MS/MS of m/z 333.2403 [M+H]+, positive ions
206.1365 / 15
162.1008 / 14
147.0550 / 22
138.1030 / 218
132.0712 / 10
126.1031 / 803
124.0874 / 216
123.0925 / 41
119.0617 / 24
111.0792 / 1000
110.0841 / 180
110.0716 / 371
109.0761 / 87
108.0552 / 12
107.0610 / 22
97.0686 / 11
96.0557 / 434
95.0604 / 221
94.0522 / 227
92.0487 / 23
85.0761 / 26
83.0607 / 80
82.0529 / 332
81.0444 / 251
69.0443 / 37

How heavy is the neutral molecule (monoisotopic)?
332.2325
Candidate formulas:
C19H31F3O (+1.0 ppm), C17H28N6O (+1.7 ppm), C14H29FN6O2 (-1.7 ppm), C17H33FN2OS (+9.8 ppm), C18H33FO4 (-9.8 ppm); 15 CHNOPSFCl formulas within 10 ppm
Identify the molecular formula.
C17H28N6O
Calculated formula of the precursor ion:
C17H29N6O+
Fragment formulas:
126.1031 C6H12N3+; 110.0716 C5H8N3+; 94.0522 C5H6N2+; 82.0529 C4H6N2+; 81.0444 C4H5N2+
Candidate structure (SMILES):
CC(C)n1cc(C2OCCC2NCc2cnc(N(C)C)n2C)cn1
Assigned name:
N,N,1-trimethyl-5-({[(2R,3S)-2-[1-(propan-2-yl)-1H-pyrazol-4-yl]oxolan-3-yl]amino}methyl)-1H-imidazol-2-amine
Instrument:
Bruker timsTOF Pro 2
Energy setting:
60 eV
Collision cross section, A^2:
177.8
